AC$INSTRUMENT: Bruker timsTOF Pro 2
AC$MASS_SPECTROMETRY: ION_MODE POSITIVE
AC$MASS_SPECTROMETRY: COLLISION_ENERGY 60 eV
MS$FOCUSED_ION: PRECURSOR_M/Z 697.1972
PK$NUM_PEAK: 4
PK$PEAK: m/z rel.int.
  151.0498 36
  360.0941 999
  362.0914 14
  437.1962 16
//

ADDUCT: [2M+Na]+
FORMULA: C16H14F3N3O2
PRECURSOR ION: C32H28F6N6NaO4+
FRAGMENTS: 151.0498 C7H7N2O2+
RDBE: 10
GROUPS: amide; benzene ring; pyrazole; trifluoromethyl
SMILES: O=C(c1cc2n(n1)CCCO2)N1CCc2c1cccc2C(F)(F)F
